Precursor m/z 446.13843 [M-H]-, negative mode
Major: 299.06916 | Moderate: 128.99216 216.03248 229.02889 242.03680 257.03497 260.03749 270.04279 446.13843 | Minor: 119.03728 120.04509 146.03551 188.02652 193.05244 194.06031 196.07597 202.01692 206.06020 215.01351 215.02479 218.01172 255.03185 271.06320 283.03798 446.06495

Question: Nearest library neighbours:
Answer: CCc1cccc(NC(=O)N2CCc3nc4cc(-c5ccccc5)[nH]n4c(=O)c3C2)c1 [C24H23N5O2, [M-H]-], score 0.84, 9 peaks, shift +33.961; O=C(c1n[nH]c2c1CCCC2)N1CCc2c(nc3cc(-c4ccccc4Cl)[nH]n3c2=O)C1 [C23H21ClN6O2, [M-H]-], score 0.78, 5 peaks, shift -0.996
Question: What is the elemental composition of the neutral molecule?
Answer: C24H22ClN5O2
Question: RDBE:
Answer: 16
Question: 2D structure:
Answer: CCc1ccc(NC(=O)N2CCc3nc4cc(-c5ccccc5Cl)[nH]n4c(=O)c3C2)cc1
Question: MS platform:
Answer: Orbitrap ID-X, MSn scans merged into one pseudo-MS2
Question: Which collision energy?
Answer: NCE 20/30/40/45/60 merged
